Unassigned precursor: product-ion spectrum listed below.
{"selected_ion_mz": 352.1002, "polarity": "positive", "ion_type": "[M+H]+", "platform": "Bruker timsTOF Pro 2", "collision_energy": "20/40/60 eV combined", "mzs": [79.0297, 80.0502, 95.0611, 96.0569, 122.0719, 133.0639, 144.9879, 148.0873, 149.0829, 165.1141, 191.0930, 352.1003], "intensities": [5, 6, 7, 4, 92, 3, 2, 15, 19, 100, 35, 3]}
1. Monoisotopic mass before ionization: 351.0921
2. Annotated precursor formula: C15H19ClN5OS+
3. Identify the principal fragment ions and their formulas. 191.0930 C9H11N4O+; 165.1141 C8H13N4+; 122.0719 C6H8N3+
4. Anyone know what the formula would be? C15H18ClN5OS
5. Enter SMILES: O=C(NCCc1ccc(Cl)s1)N1CCN(c2ncccn2)CC1
